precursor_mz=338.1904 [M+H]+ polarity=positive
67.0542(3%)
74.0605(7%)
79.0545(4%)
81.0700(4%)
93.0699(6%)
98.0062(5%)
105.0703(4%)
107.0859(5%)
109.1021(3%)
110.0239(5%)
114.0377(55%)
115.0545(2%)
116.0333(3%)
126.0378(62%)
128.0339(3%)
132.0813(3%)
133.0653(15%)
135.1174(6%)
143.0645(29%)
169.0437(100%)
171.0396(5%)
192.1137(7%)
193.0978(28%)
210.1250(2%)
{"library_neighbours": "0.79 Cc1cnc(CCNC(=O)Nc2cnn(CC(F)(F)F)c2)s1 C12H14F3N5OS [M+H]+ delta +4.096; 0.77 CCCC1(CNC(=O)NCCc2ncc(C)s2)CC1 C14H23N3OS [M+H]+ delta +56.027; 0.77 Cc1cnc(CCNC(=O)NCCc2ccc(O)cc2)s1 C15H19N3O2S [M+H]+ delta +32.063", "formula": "C17H27N3O2S", "smiles": "CC(CNC(=O)NC1CCOC2(CCCCC2)C1)c1nccs1", "instrument": "Bruker timsTOF Pro 2", "collision_energy": "40 eV", "ccs": "187.9"}
